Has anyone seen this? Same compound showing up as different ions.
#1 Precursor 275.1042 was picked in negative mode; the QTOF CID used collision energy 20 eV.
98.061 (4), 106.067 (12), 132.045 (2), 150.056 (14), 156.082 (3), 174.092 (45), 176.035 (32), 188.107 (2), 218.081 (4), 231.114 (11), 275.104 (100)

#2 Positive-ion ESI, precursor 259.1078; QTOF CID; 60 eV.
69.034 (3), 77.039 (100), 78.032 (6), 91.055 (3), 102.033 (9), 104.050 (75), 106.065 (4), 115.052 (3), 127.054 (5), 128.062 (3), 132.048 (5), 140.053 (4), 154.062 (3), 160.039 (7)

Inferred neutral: 276.1115 from 275.1042 as [M-H]-; 276.1111 from 259.1078 as [M+H-H2O]+
Formula: C14H16N2O4. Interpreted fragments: from the [M-H]- precursor, 231.114 C13H15N2O2-, 176.035 C9H6NO3-, 174.092 C11H12NO-, 150.056 C8H8NO2-, 106.067 C7H8N-. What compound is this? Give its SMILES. CNC(=O)C1(C(=O)Nc2cc(C(=O)O)ccc2C)CC1.
